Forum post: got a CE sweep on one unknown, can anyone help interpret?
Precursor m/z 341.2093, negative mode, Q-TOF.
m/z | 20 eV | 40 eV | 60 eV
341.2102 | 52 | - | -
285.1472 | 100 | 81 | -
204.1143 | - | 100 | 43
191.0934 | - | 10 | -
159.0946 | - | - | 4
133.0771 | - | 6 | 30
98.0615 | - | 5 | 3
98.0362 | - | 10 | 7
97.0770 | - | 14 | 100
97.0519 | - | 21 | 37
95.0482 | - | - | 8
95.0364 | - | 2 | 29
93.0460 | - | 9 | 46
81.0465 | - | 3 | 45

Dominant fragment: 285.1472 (C14H17N6O-) at low energy, 97.0770 (C5H9N2-) at high energy.
{"adduct": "[M-H]-", "fragments": "285.1472 C14H17N6O-, 204.1143 C11H14N3O-, 133.0771 C8H9N2-, 97.0770 C5H9N2-, 97.0519 C3H5N4-, 95.0364 C3H3N4-, 93.0460 C5H5N2-", "formula": "C18H26N6O", "smiles": "CC1CN(c2ccccn2)CC1C(=O)NCc1ncnn1C(C)(C)C"}
